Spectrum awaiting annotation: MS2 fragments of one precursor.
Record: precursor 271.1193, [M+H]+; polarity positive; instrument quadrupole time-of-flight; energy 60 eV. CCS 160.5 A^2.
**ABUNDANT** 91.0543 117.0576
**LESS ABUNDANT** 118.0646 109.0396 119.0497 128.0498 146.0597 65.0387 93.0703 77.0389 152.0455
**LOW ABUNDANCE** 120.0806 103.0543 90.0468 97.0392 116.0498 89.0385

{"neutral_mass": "270.1117", "precursor_ion": "C14H15N4O2+", "fragments": "128.0498 C9H6N+, 118.0646 C8H8N+, 117.0576 C8H7N+, 109.0396 C5H5N2O+, 91.0543 C7H7+", "diagnostic_ions": "91.0543 = benzyl/tropylium; 77.0389 = phenyl", "formula": "C14H14N4O2", "rdbe": "10", "groups": "urea; benzene ring", "smiles": "Cn1ccnc(NC(=O)N2Cc3ccccc3C2)c1=O", "name": "N-(4-methyl-3-oxo-3,4-dihydropyrazin-2-yl)-2,3-dihydro-1H-isoindole-2-carboxamide"}
